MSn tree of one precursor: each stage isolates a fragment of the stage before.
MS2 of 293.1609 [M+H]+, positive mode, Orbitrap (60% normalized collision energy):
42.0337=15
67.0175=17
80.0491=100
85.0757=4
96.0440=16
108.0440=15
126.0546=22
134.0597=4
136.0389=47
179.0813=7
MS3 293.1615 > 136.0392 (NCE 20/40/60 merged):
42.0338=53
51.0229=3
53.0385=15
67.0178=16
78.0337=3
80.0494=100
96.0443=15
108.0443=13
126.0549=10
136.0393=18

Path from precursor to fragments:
C14H21N4O3+ -(C7H15N3O)-> C7H6NO2+
Formula	C14H20N4O3
Smiles	c1c(C(=O)N2CCN(C(=O)NCC)CC2)ccn(C)c1=O
